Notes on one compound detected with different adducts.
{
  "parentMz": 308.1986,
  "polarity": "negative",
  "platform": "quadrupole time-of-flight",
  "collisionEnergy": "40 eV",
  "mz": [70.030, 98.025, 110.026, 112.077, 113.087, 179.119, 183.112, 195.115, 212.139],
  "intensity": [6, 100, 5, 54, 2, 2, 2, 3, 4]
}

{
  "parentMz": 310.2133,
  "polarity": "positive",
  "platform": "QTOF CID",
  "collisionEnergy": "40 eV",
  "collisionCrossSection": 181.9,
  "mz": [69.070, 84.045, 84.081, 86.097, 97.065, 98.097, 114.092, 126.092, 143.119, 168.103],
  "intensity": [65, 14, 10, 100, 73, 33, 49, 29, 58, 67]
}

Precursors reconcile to 309.2059 from 308.1986 as [M-H]-, 309.2060 from 310.2133 as [M+H]+.
Elemental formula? C16H27N3O3
Which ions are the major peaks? from the [M-H]- precursor, 212.139 C10H18N3O2-; 112.077 C6H10NO-; 110.026 C5H4NO2-; 98.025 C4H4NO2-; 70.030 C3H4NO-
So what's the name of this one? 3-(cyclopentylformamido)-N-[2-oxo-2-(piperidin-1-yl)ethyl]propanamide
Structure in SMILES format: O=C(CCNC(=O)C1CCCC1)NCC(=O)N1CCCCC1
